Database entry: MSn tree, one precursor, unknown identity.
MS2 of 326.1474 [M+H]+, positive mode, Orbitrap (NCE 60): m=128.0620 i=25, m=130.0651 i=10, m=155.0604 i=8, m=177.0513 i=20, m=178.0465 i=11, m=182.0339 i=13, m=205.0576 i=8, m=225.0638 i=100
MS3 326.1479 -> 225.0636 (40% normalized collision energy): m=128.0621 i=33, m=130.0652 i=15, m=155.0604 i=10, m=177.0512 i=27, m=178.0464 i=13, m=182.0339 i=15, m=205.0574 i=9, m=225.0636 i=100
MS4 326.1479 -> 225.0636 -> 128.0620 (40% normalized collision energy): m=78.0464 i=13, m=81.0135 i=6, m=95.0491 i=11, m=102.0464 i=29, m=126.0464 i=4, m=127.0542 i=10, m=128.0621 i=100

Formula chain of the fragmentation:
C16H19F3N3O+ -(C5H11NO)-> C11H8F3N2+ -(CF3N2)-> C10H8+
Question: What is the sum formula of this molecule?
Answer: C16H18F3N3O
Question: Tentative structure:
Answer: FC(F)(F)c1ccn(-c2ccc(CNC3CCOCC3)cc2)n1
Question: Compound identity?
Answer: N-({4-[3-(trifluoromethyl)-1H-pyrazol-1-yl]phenyl}methyl)oxan-4-amine
